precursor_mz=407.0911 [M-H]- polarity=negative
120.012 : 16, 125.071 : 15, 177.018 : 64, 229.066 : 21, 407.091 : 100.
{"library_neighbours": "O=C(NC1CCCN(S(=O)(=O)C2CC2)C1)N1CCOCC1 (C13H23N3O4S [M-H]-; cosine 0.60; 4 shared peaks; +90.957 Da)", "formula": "C19H21FN2O3S2", "groups": "amide, sulfonamide, benzene ring, thiophene, aryl fluoride", "smiles": "O=C(NC(CN1CCCS1(=O)=O)C1CC1)c1ccc(-c2ccccc2F)s1", "instrument": "Bruker timsTOF Pro 2", "collision_energy": "20 eV", "ccs": "197.6"}
